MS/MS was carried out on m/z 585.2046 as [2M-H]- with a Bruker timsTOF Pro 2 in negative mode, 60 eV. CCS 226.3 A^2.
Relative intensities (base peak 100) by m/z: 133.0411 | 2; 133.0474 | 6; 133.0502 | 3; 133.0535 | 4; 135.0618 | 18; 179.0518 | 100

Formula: C15H16FNO4
Fragments: 135.0618 C9H8F-, 133.0535 C8H7NO-
Rdbe: 8
Smiles: O=C(O)C1COCCN1C(=O)C1CC1c1ccc(F)cc1
